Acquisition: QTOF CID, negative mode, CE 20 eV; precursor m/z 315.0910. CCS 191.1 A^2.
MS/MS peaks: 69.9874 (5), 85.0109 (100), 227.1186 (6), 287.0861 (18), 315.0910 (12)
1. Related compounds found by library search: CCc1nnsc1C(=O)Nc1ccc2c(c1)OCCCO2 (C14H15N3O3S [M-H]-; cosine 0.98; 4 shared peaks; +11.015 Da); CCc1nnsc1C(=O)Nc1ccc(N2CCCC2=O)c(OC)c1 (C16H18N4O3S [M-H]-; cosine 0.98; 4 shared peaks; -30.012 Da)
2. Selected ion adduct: [M-H]-
3. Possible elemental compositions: C15H16N4O2S (-3.5 ppm), C13H10F2N8 (-4.3 ppm), C7H18ClFN8OS (-4.5 ppm), C8H18F2N6OS2 (+9.9 ppm); 61 CHNOPSFCl formulas within 10 ppm
4. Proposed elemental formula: C15H16N4O2S
5. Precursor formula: C15H15N4O2S-
6. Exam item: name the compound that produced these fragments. 4-ethyl-N-[4-(2-oxopyrrolidin-1-yl)phenyl]-1,2,3-thiadiazole-5-carboxamide
7. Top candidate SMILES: CCc1nnsc1C(=O)Nc1ccc(N2CCCC2=O)cc1
